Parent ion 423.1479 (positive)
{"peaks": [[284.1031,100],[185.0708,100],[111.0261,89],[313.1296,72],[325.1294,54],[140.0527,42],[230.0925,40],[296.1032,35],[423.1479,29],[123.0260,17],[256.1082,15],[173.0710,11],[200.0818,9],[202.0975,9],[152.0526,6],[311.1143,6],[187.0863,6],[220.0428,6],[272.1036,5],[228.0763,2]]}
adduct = [M+H]+
formula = C22H22N4O3S
smiles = c12nc3ccccn3c(=O)c1CN(C(=O)C1CC(=O)N(CCc3cccs3)C1)CC2
instrument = Orbitrap ID-X
collision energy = NCE 30
